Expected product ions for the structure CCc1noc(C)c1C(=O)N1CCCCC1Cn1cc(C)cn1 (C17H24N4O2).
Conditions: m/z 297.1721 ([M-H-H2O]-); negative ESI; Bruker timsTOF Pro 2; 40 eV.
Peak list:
• 124.0881;100 (C6H10N3-)
• 109.0646;77 (C7H9O-)
• 122.0724;8 (C6H8N3-)
• 94.0416;2
